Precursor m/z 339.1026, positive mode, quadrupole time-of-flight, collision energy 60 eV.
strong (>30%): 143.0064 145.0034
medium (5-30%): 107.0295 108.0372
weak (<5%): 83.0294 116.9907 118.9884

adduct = [M+H]+
neutral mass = 338.0946
fragments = 143.0064 C7H5ClF+, 108.0372 C7H5F+, 107.0295 C7H4F+
formula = C15H16ClFN4O2
smiles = COC(=O)c1cn(C2CCN(Cc3cc(F)ccc3Cl)C2)nn1
